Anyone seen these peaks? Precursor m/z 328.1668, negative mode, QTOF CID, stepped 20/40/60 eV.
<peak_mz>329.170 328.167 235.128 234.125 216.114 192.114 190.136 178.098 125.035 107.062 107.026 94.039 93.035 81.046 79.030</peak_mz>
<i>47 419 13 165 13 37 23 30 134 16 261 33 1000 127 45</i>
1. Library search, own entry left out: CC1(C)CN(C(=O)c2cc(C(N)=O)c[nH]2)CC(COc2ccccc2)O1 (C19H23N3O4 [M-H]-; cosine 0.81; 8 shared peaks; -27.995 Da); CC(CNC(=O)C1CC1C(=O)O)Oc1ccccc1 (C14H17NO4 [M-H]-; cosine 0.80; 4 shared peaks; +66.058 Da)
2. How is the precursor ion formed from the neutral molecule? [M-H]-
3. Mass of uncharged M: 329.1739
4. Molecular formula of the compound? C18H23N3O3
5. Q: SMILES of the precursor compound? CC1(C)CN(C(=O)Cc2ccn[nH]2)CC(COc2ccccc2)O1
